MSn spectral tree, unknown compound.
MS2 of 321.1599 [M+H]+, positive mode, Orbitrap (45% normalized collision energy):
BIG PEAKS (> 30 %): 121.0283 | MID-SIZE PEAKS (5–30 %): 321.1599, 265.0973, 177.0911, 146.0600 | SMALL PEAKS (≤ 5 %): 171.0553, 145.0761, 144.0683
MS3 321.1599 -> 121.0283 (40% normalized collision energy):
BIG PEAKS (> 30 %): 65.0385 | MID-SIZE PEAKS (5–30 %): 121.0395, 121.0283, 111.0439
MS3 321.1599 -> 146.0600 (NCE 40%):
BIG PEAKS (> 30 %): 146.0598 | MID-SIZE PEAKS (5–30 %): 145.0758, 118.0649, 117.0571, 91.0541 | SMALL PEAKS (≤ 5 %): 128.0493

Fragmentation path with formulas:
C20H21N2O2+ -(C13H16N2)-> C7H5O2+
C20H21N2O2+ -(C11H13NO)-> C9H8NO+
Question: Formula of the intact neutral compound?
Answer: C20H20N2O2
Question: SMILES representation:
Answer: CC(C)COc1ccc(C(=O)Nc2cccc3ncccc23)cc1
